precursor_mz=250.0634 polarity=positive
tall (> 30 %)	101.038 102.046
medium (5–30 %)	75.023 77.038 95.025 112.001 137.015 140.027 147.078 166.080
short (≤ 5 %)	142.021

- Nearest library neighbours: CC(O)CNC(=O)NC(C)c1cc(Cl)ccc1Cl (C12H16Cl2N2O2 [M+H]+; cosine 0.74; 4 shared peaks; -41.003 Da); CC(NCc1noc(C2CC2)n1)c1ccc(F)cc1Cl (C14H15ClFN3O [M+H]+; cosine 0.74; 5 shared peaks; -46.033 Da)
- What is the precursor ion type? [M+H-CH3OH]+
- Which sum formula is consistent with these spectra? C14H16ClNO3
- Annotated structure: COC(=O)CC(NC(=O)C1CC1)c1ccc(Cl)cc1
- MS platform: Bruker timsTOF Pro 2
- Energy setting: 60 eV
- Collision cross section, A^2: 156.5
